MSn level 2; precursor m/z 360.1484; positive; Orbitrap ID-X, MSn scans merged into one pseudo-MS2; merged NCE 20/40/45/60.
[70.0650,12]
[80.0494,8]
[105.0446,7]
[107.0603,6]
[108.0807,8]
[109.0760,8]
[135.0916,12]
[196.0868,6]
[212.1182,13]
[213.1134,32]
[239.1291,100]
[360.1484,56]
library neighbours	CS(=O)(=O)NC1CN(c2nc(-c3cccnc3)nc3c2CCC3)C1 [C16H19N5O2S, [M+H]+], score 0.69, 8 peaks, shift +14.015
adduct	[M+H]+
neutral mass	359.1416
formula	C17H21N5O2S
smiles	c1ccc(-c2nc3c(c(NC4CC(NS(C)(=O)=O)C4)n2)CCC3)cn1
